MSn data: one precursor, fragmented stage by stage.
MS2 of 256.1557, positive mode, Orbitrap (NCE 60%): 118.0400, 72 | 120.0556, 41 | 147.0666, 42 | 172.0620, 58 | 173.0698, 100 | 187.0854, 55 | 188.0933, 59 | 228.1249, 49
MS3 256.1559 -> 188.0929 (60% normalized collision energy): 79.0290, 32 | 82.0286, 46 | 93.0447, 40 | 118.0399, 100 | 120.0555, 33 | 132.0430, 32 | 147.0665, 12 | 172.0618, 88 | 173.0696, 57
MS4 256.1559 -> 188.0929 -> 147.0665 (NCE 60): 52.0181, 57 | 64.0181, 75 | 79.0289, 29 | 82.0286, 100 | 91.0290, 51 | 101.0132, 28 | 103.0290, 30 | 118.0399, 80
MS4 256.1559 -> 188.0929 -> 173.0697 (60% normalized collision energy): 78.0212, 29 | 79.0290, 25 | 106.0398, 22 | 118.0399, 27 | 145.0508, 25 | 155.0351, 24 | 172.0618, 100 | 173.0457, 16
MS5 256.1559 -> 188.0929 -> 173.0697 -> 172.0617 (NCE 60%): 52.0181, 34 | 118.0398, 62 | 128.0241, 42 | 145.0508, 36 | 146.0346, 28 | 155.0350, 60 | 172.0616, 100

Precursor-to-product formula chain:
C14H18N5+ -(C5H8)-> C9H10N5+ -(C2H3N)-> C7H7N4+
C14H18N5+ -(C5H8)-> C9H10N5+ -(CH3)-> C8H7N5+ -(H)-> C8H6N5+
Question: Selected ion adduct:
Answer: [M+H]+
Question: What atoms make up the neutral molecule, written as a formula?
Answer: C14H17N5
Question: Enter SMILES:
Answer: N#Cc1cc2c(C)nn(C)c2nc1NCC1CCC1
